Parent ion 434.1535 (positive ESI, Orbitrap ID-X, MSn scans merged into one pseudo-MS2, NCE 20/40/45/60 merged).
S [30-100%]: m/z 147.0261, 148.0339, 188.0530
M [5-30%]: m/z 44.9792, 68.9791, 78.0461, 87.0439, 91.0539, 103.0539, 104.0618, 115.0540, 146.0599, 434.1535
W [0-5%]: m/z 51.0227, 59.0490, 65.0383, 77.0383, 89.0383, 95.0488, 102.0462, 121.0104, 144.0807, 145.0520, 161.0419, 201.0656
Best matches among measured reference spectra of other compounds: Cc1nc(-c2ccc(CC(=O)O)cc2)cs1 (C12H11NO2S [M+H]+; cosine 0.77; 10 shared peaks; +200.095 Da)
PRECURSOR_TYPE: [M+H]+
Elemental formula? C24H23N3O3S
Precursor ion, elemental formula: C24H24N3O3S+
Equivalents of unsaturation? 15
Give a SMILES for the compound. Cc1ccc(-c2csc(Cn3nc(CC4OCCCO4)c4ccccc4c3=O)n2)cc1
So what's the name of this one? PHT-7.3
